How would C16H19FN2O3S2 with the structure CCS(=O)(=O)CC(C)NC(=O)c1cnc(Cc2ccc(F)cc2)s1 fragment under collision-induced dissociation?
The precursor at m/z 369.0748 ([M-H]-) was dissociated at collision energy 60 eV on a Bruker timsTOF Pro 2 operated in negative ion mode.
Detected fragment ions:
63.963=100 O2S-
78.986=89 CH3O2S-
93.002=67 C2H5O2S-
134.040=9
134.045=3
192.027=4
